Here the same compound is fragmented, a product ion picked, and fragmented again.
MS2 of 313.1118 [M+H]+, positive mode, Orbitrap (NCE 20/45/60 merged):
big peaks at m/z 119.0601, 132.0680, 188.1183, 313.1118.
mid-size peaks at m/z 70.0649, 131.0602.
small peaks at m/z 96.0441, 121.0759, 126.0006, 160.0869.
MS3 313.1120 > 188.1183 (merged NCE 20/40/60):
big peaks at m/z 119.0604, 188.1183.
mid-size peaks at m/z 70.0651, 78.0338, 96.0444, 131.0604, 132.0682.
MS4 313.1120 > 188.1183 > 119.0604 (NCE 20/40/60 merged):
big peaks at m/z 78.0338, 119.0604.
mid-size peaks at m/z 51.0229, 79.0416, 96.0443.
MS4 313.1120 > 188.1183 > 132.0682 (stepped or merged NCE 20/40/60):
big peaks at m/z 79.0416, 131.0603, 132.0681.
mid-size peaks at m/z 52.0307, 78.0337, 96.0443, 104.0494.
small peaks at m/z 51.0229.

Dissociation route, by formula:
C16H17N4OS+ -(C5H3NOS)-> C11H14N3+ -(C4H7N)-> C7H7N2+
C16H17N4OS+ -(C5H3NOS)-> C11H14N3+ -(C3H6N)-> C8H8N2+
formula	C16H16N4OS
smiles	O=C(Nc1cccs1)N(Cc1cnc2ccccn12)C1CC1
